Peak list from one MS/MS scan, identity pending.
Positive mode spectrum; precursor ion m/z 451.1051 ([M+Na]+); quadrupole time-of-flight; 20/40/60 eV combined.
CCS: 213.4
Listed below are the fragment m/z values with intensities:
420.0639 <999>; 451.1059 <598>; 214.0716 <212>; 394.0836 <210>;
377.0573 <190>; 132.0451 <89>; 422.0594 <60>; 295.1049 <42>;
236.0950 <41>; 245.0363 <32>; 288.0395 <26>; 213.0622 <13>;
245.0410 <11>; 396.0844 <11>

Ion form [M+Na]+; neutral M computed as 451.1051 - 22.9892 = 428.1159.
Of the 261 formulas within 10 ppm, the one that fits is C20H20N4O5S (+1.0 ppm, RDBE 13).
Key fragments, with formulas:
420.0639 C19H15N3NaO5S+, loss of methylamine (CH5N)
394.0836 C18H17N3NaO4S+, loss of C2H3NO
377.0573 C18H14N2NaO4S+, loss of C2H6N2O
The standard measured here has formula C20H20N4O5S and structure CNC(=O)NC(=O)C(Sc1nnc(-c2cc(OC)cc(OC)c2)o1)c1ccccc1.
